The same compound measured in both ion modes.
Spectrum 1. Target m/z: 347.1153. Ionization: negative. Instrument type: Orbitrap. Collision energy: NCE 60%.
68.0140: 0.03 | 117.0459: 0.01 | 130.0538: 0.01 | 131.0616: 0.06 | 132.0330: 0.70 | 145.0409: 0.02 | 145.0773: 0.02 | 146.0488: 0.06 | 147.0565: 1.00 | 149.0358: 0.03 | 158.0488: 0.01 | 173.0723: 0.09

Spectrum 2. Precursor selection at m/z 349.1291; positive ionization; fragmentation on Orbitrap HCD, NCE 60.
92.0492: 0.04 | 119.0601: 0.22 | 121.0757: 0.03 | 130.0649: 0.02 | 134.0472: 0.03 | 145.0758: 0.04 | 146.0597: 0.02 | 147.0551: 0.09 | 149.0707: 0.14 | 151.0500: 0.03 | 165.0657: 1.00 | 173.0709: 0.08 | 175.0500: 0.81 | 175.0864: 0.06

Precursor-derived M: 348.1226 from 347.1153 as [M-H]-, 348.1218 from 349.1291 as [M+H]+.
Based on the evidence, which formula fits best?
C19H16N4O3
Assign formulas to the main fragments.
from the [M-H]- precursor, 173.0723 C10H9N2O-, 147.0565 C8H7N2O-, 146.0488 C8H6N2O-, 132.0330 C7H4N2O-, 131.0616 C8H7N2-
Tentative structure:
c1(=O)[nH]c2ccc(C(=O)Nc3ccc(C)c(-c4ncco4)c3)cc2n1C
